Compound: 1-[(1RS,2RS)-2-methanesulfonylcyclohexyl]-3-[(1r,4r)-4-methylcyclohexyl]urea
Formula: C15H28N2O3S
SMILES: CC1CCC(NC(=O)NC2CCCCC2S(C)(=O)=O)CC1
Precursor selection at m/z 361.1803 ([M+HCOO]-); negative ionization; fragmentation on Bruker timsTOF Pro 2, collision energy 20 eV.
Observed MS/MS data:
- S, > 30 %: 155.118,361.180
- M, 5–30 %: 159.049,315.173
Ion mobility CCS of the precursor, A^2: 190.0
